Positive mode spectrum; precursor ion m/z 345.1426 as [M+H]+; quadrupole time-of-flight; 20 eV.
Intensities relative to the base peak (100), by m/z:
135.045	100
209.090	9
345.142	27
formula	C16H19F3N2O3
fragments	209.090 C8H12F3N2O+; 135.045 C8H7O2+
smiles	CCN(Cc1cccc2c1OCO2)C1CCN(CC(F)(F)F)C1=O
name	3-{[(1,3-dioxaindan-4-yl)methyl](ethyl)amino}-1-(2,2,2-trifluoroethyl)pyrrolidin-2-one
